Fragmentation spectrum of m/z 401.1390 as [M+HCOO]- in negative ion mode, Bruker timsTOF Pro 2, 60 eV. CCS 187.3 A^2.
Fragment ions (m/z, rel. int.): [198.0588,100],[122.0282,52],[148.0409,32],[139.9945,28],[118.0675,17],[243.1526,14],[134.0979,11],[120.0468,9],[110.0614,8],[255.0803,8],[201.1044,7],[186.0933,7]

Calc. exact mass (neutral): 356.1406
Which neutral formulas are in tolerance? C14H18F2N6O3 (-0.1 ppm), C16H24N2O5S (+0.6 ppm), C16H27ClF2O2S (+5.5 ppm), C11H22F2N6O3S (-9.6 ppm); 78 CHNOPSFCl formulas within 10 ppm
Give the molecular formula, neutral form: C16H24N2O5S
Formula, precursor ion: C17H25N2O7S-
Propose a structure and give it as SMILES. C1(O)CN(C(=O)c2ccc(S(=O)(=O)NC(C)C)cc2)CCC1CO
Name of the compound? 4-[3-hydroxy-4-(hydroxymethyl)piperidine-1-carbonyl]-N-(propan-2-yl)benzene-1-sulfonamide
